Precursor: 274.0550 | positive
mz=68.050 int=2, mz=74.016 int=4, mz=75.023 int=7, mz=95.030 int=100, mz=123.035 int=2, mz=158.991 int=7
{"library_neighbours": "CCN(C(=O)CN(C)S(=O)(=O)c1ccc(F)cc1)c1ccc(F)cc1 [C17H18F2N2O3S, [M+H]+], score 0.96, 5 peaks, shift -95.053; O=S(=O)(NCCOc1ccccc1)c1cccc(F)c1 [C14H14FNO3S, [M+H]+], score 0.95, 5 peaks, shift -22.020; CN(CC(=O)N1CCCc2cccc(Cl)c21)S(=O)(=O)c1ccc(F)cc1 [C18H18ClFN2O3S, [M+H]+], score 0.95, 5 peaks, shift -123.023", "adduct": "[M+H]+", "candidate_formulas": "C11H12FNO4S (+2.3 ppm), C12H8FN5S (-2.6 ppm), C7H11F3N3O3P (-4.7 ppm), C9H12ClN5OS (+9.6 ppm); 32 CHNOPSFCl formulas within 10 ppm", "formula": "C11H12FNO4S", "smiles": "O=C(O)C1CCN(S(=O)(=O)c2cccc(F)c2)C1", "instrument": "Bruker timsTOF Pro 2", "collision_energy": "40 eV", "ccs": "151.1"}
